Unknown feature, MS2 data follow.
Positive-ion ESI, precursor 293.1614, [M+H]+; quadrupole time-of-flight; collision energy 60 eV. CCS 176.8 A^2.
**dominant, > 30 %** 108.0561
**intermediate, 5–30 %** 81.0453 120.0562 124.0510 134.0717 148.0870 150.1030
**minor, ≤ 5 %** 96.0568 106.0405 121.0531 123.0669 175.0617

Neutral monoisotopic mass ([M+H]+): 293.1614 - 1.0073 = 292.1541 Da
Formula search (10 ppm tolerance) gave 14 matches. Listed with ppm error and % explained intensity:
C14H20N4O3 +2.0 ppm, 100%
C12H25N2O4P -3.7 ppm, 100%
C12H17FN8 -6.5 ppm, 98%
On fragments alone C14H20N4O3 and C12H25N2O4P are a draw. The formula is C14H20N4O3 (+2.0 ppm, RDBE 7).
Taking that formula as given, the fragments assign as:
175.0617 C8H7N4O+, loss of C6H14O2
123.0669 C5H7N4+, loss of C9H14O3
81.0453 C4H5N2+, loss of C10H16N2O3
Fragment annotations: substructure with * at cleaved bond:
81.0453 *c1cn(C)nc1*
The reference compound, CC(C)c1nn(C)cc1-c1noc(C2(OC)CCOC2)n1, has the formula C14H20N4O3.
